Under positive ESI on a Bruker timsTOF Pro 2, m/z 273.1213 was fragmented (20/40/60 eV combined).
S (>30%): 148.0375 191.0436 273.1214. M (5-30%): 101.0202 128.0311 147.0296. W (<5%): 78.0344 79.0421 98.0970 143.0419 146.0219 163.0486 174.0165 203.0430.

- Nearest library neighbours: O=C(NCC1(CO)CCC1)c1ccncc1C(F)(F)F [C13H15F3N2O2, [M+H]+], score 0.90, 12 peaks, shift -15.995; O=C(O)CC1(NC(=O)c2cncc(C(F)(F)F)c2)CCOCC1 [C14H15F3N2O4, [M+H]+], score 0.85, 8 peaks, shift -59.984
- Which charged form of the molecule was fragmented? [M+H]+
- What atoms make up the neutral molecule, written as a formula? C13H15F3N2O
- Annotate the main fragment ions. 191.0436 C7H6F3N2O+, 148.0375 C6H5F3N+, 128.0311 C6H4F2N+
- The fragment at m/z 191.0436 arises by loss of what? C6H10
- Identify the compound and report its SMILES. CCC1(CNC(=O)c2ccncc2C(F)(F)F)CC1
